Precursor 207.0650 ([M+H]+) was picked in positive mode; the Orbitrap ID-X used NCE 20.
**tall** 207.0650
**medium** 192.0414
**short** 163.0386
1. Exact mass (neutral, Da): 206.0579
2. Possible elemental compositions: C9H12F2OS (+0.2 ppm), C11H10O4 (-0.9 ppm), C6H11ClN4O2 (+3.3 ppm), C5H11N4O3P (+4.1 ppm)
3. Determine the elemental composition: C11H10O4
4. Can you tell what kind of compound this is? Phenylpropanoids and polyketides / Coumarins and derivatives
5. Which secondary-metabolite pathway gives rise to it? Shikimates and Phenylpropanoids; Coumarins; Simple coumarins
6. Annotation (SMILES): COc1ccc2ccc(=O)oc2c1OC
7. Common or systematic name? 7,8-Dimethoxycoumarin
8. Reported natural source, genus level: Citrus
